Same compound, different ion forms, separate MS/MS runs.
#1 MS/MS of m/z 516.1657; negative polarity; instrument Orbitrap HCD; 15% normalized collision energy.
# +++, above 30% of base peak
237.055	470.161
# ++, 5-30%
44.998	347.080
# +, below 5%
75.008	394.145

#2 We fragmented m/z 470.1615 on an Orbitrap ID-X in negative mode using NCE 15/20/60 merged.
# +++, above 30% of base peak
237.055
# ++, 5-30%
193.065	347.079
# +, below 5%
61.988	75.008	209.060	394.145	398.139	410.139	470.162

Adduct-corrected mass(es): 471.1675 from 516.1657 as [M+HCOO]-, 471.1688 from 470.1615 as [M-H]-.
- Formula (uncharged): C28H25NO6
- Which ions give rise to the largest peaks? from the [M+HCOO]- precursor, 470.161 C28H24NO6-; 394.145 C26H20NO3-; 347.080 C20H13NO5-; 237.055 C15H9O3-; 44.998 CHO2-
- Suggested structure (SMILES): COC(=O)C(Cc1ccccc1)NC(=O)C(C)Oc1ccc2c(-c3ccccc3)cc(=O)oc2c1
- State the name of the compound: EiM07-19709
